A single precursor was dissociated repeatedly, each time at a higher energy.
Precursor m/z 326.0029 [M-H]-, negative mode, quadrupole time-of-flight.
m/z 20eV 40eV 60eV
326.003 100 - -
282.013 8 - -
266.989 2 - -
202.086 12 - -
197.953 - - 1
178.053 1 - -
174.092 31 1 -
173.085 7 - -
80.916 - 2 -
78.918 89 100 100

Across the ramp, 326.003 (C13H13BrNO4-) is the base peak at the low end and 78.918 (Br-) at the high end.
Q: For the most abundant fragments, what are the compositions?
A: 202.086 C12H12NO2-, 174.092 C11H12NO-, 78.918 Br-
Q: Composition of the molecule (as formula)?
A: C13H14BrNO4
Q: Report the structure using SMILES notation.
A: C1CC1(C(=O)O)C(=O)NCc1ccc(OC)c(Br)c1
